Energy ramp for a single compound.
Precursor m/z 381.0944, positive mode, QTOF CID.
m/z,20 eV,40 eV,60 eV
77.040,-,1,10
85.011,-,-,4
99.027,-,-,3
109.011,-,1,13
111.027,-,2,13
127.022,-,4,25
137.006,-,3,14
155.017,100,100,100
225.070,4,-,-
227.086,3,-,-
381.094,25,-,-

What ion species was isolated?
[M+H]+
Write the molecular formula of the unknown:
C17H20N2O4S2
Give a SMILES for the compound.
Cc1sc(C(=O)O)cc1CN1CCN(S(=O)(=O)c2ccccc2)CC1
